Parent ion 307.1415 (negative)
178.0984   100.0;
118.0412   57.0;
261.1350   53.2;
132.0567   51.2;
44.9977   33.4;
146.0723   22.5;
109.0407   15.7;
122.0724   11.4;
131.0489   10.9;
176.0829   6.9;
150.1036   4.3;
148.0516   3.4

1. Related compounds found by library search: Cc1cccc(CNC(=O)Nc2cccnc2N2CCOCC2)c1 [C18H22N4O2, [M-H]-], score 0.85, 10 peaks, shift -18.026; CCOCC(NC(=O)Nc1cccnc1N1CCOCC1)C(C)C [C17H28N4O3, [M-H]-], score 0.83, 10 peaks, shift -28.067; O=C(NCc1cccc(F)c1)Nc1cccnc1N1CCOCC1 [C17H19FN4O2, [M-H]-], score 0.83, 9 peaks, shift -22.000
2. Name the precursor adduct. [M+HCOO]-
3. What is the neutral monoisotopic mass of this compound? 262.1430
4. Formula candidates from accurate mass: C13H18N4O2 (+1.2 ppm), C13H26OS2 (+3.0 ppm), C10H19FN4O3 (-3.1 ppm); 4 CHNOPSFCl formulas within 5 ppm
5. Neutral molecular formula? C13H18N4O2
6. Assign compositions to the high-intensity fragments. 261.1350 C13H17N4O2-; 178.0984 C9H12N3O-; 118.0412 C6H4N3-
7. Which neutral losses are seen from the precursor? CH2O2 (formic acid from the adduct) to 261.1350
8. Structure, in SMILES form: O=C(Nc1cccnc1N1CCOCC1)NC1CC1
9. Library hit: 3-cyclopropyl-1-[2-(morpholin-4-yl)pyridin-3-yl]urea
10. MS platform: Orbitrap ID-X, MSn scans merged into one pseudo-MS2
11. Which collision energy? stepped or merged NCE 15/20/40/60
